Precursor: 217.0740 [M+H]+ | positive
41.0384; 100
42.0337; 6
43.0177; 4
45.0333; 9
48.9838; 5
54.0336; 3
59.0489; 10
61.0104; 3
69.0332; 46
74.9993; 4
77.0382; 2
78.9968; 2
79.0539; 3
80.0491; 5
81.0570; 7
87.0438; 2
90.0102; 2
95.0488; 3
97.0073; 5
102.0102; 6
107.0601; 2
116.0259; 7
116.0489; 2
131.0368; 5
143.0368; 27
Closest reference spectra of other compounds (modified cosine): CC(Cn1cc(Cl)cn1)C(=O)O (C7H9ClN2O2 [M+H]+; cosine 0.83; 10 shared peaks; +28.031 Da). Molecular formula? C9H13ClN2O2. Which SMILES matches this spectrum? Cc1nn(CC(C)C(=O)O)c(C)c1Cl. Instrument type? Orbitrap ID-X. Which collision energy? NCE 60%.
